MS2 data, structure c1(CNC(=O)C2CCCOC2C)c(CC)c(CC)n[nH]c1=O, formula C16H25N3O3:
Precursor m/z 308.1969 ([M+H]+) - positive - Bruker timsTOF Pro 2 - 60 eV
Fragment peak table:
major (> 30 %)	137.108 [C8H13N2+] / 165.103 [C9H13N2O+] / 109.077 [C6H9N2+]
moderate (5–30 %)	92.050 [C6H6N+] / 94.066 [C6H8N+] / 67.055 [C5H7+] / 95.049 [C6H7O+] / 82.065 [C5H8N+] / 149.072 [C8H9N2O+] / 137.072 [C7H9N2O+] / 81.045 / 99.081 [C6H11O+] / 77.039 [C6H5+] / 80.050 [C5H6N+] / 122.084 [C7H10N2+] / 150.079 [C8H10N2O+]
Collision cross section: 172.0
